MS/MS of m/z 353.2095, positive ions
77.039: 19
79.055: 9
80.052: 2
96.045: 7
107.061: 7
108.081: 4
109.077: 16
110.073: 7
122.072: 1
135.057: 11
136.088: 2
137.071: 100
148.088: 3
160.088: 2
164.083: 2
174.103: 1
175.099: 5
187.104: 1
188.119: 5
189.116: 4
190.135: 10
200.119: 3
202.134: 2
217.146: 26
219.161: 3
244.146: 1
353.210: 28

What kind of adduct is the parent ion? [M+H]+. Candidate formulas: C16H33O6P (+2.1 ppm), C19H24N6O (+3.0 ppm), C21H30F2S (-4.0 ppm), C18H34ClFOS (+5.5 ppm), C16H28N6OS (-6.6 ppm); 36 CHNOPSFCl formulas within 10 ppm. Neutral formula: C19H24N6O. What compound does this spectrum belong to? 4-[(3R,4R)-3-cyclopropyl-4-(3-cyclopropyl-1H-1,2,4-triazol-5-yl)pyrrolidine-1-carbonyl]-3,6-dimethylpyridazine. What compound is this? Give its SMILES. Cc1cc(C(=O)N2CC(c3nc(C4CC4)n[nH]3)C(C3CC3)C2)c(C)nn1. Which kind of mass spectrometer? Bruker timsTOF Pro 2. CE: 40 eV. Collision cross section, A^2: 191.6.
